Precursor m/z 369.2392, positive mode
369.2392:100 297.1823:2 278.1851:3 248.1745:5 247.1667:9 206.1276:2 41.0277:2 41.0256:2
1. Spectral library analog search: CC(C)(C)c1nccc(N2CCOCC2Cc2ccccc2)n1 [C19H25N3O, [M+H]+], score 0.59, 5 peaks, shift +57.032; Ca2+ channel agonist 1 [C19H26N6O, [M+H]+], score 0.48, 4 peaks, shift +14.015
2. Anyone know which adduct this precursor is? [M+H]+
3. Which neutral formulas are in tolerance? C16H33FN2O6 (-0.9 ppm), C18H38FO2PS (+1.4 ppm), C20H28N6O (-1.5 ppm), C17H37O6P (-2.3 ppm), C17H37FN2OS2 (-3.3 ppm); 19 CHNOPSFCl formulas within 5 ppm
4. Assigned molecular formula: C20H28N6O
5. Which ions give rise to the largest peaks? 247.1667 C12H19N6+
6. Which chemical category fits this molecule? Purines and purine derivatives
7. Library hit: Aftin-4
8. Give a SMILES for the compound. n1c(NC(CC)CO)nc(N(C)Cc2ccccc2)c2ncn(C(C)C)c12
9. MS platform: Orbitrap ID-X
10. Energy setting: NCE 20
